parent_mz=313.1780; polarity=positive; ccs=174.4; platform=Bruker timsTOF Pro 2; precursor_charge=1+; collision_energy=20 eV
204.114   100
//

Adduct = [M+H]+
Formula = C16H20N6O
Groups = amide; pyrrolidine
Smiles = Cc1cnc(C(=O)N2CCCC2Cn2cc(C3CC3)nn2)cn1
